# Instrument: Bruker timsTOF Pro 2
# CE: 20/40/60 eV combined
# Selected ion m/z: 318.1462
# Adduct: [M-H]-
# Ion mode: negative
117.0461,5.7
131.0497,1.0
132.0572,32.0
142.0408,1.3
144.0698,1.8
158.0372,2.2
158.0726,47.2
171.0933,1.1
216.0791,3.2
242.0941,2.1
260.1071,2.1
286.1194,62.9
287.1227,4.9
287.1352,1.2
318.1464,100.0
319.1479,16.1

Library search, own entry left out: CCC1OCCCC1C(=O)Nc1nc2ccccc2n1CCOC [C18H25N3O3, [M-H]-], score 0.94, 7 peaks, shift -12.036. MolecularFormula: C16H21N3O4. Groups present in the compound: amide; methoxy; benzene ring; imidazole. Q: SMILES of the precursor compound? COCCn1c(NC(=O)C2OCCOC2C)nc2ccccc21.
